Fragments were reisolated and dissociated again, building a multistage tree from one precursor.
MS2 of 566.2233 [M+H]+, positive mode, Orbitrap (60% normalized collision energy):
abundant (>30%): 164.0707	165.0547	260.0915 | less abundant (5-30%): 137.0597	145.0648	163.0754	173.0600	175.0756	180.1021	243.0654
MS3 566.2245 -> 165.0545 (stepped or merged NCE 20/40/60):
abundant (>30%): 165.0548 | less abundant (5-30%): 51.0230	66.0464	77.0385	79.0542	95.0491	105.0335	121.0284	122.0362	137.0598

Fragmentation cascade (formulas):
C27H36NO12+ -(C18H27NO9)-> C9H9O3+
Suggest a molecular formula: C27H35NO12. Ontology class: Terpene glycosides. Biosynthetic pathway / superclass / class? Alkaloids / Tyrosine alkaloids. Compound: Ipecoside. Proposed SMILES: O=C(C)N1CCc2cc(O)c(O)cc2C1CC1C(C(=O)OC)=COC(OC2OC(CO)C(O)C(O)C2O)C1C=C. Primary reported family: Rubiaceae.
